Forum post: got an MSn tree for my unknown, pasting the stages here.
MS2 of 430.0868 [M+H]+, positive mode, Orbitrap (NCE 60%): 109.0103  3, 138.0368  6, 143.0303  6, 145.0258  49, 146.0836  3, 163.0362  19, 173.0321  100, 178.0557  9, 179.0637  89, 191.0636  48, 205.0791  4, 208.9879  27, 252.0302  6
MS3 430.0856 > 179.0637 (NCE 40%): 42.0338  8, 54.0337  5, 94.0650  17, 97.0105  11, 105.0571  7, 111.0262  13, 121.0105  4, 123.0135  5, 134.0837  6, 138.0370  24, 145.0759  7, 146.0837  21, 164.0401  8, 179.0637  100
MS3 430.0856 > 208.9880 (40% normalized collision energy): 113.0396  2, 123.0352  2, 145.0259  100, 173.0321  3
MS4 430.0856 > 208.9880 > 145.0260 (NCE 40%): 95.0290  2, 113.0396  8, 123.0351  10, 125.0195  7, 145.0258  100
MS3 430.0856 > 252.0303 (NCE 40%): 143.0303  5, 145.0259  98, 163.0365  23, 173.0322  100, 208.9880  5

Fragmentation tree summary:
C18H19F3N3O2S2+ -(C9H8F3NO2S)-> C9H11N2S+
C18H19F3N3O2S2+ -(C11H15N3S)-> C7H4F3O2S+ -(O2S)-> C7H4F3+
C18H19F3N3O2S2+ -(C9H10N2S)-> C9H9F3NO2S+
1. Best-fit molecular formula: C18H18F3N3O2S2
2. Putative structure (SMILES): Cc1nn(CCNS(=O)(=O)c2cccc(C(F)(F)F)c2)c(C)c1-c1ccsc1
